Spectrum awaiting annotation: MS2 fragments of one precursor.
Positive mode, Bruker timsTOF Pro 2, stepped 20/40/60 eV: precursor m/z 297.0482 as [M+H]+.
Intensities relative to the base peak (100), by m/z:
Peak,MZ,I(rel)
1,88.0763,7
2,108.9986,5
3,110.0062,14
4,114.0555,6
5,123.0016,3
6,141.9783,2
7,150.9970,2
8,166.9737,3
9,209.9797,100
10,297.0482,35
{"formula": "C11H12N4O2S2", "smiles": "O=C(Nc1nnc(-c2ccsc2)s1)N1CCOCC1"}
